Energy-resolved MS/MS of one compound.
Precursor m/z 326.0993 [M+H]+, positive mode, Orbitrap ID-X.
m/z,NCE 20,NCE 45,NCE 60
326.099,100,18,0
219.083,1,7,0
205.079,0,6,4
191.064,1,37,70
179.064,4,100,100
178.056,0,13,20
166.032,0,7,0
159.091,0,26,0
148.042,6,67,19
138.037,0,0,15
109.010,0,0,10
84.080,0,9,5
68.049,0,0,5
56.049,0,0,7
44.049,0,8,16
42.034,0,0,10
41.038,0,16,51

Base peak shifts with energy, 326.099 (C14H20N3O2S2+) first, then 179.064 (C9H11N2S+) at the top of the ramp.
FRAGMENTS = 191.064 C10H11N2S+, 179.064 C9H11N2S+, 178.056 C9H10N2S+, 148.042 C5H10NO2S+, 44.049 C2H6N+, 41.038 C3H5+
FORMULA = C14H19N3O2S2
SMILES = Cc1nn(CCNS(=O)(=O)C2CC2)c(C)c1-c1cccs1
